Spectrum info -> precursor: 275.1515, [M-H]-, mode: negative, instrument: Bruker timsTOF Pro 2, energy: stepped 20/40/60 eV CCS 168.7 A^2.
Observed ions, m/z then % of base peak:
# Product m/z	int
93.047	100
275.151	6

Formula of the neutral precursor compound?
C14H20N4O2
What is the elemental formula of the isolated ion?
C14H19N4O2-
What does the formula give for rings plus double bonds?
7
Enter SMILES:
O=C(NCCN1CCCCCC1=O)Nc1cccnc1
